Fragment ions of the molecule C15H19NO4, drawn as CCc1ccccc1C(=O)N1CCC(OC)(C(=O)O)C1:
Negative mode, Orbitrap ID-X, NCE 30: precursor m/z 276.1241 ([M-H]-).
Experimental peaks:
strong (>30%): 41.998 [CNO-] 148.077 [C9H10NO-] 232.134 [C14H18NO2-]
medium (5-30%): 200.108 [C13H14NO-] 276.124 [C15H18NO4-]
